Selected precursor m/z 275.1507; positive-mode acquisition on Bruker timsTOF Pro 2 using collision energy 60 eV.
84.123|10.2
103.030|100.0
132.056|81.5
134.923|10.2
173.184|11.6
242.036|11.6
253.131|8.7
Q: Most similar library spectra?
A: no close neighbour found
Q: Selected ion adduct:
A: [M+H]+
Q: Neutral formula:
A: C14H18N4O2
Q: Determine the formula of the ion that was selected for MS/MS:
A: C14H19N4O2+
Q: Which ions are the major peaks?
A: 132.056 C7H6N3+, 103.030 C6H3N2+
Q: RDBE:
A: 8
Q: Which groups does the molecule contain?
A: amide, alcohol, nitrile, pyridine, piperidine
Q: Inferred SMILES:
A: CNC(=O)CC1(O)CCCN(c2ncccc2C#N)C1
